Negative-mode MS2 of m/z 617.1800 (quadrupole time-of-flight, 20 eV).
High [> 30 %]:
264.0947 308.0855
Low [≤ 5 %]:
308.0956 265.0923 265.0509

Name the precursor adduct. [2M-H]-. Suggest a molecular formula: C14H13F2N3O3. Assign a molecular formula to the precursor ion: C28H25F4N6O6-.
